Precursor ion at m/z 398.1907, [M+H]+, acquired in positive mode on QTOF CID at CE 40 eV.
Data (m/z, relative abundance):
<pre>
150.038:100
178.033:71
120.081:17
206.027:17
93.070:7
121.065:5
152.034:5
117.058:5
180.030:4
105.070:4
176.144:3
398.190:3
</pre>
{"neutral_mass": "397.1824", "precursor_ion": "C22H28N3O2S+", "fragments": "206.027 C10H8NO2S+; 178.033 C9H8NOS+; 176.144 C12H18N+; 150.038 C8H8NS+; 120.081 C8H10N+; 117.058 C8H7N+; 105.070 C8H9+; 93.070 C7H9+", "formula": "C22H27N3O2S", "rdbe": "11", "groups": "amide; lactam; tertiary amine; thioether; benzene ring", "smiles": "CCN(CC)Cc1ccccc1CNC(=O)CN1C(=O)CSc2ccccc21"}
